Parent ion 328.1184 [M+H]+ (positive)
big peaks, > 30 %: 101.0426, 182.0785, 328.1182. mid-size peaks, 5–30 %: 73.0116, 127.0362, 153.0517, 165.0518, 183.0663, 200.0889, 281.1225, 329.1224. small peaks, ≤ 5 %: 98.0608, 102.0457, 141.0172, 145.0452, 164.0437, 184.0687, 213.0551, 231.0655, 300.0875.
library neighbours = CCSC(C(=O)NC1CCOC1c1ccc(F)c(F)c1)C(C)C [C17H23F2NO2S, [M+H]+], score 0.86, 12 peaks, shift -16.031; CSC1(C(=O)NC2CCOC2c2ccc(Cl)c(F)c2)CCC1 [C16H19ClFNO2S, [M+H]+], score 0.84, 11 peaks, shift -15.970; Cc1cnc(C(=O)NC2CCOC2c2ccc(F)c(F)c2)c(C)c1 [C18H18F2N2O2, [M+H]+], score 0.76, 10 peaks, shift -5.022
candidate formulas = C9H19FN5O5P (+1.0 ppm), C16H19F2NO2S (+2.0 ppm), C12H22ClNO7 (+8.1 ppm); 54 CHNOPSFCl formulas within 10 ppm
formula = C16H19F2NO2S
name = rac-N-[(2R,3S)-2-(3,4-difluorophenyl)oxolan-3-yl]-1-(methylsulfanyl)cyclobutane-1-carboxamide
smiles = CSC1(C(=O)NC2CCOC2c2ccc(F)c(F)c2)CCC1
instrument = Bruker timsTOF Pro 2
collision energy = 20/40/60 eV combined
ccs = 173.6
